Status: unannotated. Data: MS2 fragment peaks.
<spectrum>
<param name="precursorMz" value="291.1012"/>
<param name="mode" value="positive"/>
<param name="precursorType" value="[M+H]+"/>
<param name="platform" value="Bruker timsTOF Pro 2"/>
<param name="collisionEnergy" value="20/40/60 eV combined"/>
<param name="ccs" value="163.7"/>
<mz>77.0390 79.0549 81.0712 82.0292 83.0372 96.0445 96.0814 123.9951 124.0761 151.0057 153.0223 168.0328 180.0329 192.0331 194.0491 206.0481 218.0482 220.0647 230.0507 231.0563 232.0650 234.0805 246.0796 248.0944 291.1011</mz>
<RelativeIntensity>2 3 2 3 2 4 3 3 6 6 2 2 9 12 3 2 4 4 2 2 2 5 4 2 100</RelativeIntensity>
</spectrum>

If [M+H]+ is correct, the neutral compound is 291.1012 - 1.0073 = 290.0939 Da.
Taking C14H15ClN4O from the 51 candidates at 10 ppm (+1.7 ppm error, RDBE 9).
Top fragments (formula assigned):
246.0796 C13H13ClN3+, loss of formamide (or NH3 + CO) (CH3NO)
234.0805 C12H13ClN3+, loss of C2H3NO
220.0647 C11H11ClN3+, loss of C3H5NO
192.0331 C9H7ClN3+, loss of C5H9NO
180.0329 C8H7ClN3+, loss of C6H9NO
151.0057 C7H4ClN2+, loss of C7H12N2O
124.0761 C7H10NO+, loss of C7H6ClN3
Fragment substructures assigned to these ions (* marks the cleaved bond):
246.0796 *CC1C(*)CCCN1c1ncc(Cl)c(C)c1C#N
234.0805 *C1CCCN(c2ncc(Cl)c(C)c2C#N)C1*
192.0331 *CCN(*)c1ncc(Cl)c(C)c1C#N
180.0329 *CN(*)c1ncc(Cl)c(C)c1C#N
Confirmed: Cc1c(Cl)cnc(N2CCCC3C(=O)NCC32)c1C#N (C14H15ClN4O).
Configuration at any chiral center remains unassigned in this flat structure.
